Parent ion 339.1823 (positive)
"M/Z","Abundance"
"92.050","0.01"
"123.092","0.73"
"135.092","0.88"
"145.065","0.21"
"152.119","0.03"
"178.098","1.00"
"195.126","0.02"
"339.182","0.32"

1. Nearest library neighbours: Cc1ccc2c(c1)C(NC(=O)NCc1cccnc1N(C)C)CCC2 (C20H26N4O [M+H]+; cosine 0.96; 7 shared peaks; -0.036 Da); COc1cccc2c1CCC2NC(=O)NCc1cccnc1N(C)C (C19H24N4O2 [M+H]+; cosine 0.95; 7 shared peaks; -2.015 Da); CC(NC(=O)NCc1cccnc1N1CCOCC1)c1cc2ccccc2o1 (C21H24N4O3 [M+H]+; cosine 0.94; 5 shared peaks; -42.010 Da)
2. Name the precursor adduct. [M+H]+
3. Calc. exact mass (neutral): 338.1743
4. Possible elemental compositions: C13H28Cl2N6 (-0.7 ppm), C19H22N4O2 (+2.2 ppm), C12H27N4O5P (+9.2 ppm); 38 CHNOPSFCl formulas within 10 ppm
5. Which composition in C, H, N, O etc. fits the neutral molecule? C19H22N4O2
6. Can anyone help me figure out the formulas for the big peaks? 178.098 C9H12N3O+; 145.065 C10H9O+; 135.092 C8H11N2+; 123.092 C7H11N2+
7. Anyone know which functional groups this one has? urea, benzene ring, pyridine, furan
8. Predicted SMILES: O=C(NCc1cccnc1N(C)C)NC(C)c1cc2ccccc2o1
9. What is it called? 3-[(1S)-1-(1-benzofuran-2-yl)ethyl]-1-{[2-(dimethylamino)pyridin-3-yl]methyl}urea
10. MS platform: Bruker timsTOF Pro 2
11. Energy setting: 20 eV
12. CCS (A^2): 177.1
